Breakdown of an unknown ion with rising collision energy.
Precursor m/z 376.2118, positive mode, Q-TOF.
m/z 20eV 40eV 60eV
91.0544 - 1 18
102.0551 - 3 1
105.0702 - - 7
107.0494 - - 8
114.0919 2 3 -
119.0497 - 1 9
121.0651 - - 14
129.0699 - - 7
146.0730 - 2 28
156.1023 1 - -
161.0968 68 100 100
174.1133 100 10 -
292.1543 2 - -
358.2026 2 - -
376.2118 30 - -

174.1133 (C8H16NO3+) rules the low-energy spectrum, and 161.0968 (C11H13O+) rules the high-energy one.
adduct	[M+H]+
fragments	174.1133 C8H16NO3+, 161.0968 C11H13O+, 146.0730 C10H10O+, 121.0651 C8H9O+, 91.0544 C7H7+
formula	C21H29NO5
smiles	C1CCC(CC(=O)N(CCC(=O)O)C2CCOCC2)c2ccc(OC)cc21
name	3-[2-(6-methoxy-1,2,3,4-tetrahydronaphthalen-1-yl)-N-(oxan-4-yl)acetamido]propanoic acid
